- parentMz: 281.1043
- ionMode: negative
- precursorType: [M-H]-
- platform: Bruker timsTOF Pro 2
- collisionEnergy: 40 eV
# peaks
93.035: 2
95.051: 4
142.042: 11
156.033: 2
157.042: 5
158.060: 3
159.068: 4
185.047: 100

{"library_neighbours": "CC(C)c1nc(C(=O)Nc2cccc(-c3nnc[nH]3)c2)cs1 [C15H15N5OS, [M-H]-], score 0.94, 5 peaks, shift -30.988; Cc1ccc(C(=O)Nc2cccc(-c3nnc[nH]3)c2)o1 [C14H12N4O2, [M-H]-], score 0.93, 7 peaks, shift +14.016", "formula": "C15H14N4O2", "name": "3,5-dimethyl-N-[3-(4H-1,2,4-triazol-3-yl)phenyl]furan-2-carboxamide", "smiles": "Cc1cc(C)c(C(=O)Nc2cccc(-c3nnc[nH]3)c2)o1"}
